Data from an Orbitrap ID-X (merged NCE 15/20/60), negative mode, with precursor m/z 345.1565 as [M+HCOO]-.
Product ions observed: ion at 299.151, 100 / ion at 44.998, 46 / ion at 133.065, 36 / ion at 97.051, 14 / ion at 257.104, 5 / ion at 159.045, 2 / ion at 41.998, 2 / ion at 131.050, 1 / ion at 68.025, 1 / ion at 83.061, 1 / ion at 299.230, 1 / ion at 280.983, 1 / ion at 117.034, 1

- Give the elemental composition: C16H20N4O2
- What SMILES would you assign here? CC(C)n1cnnc1CNC(=O)C1CCOc2ccccc21
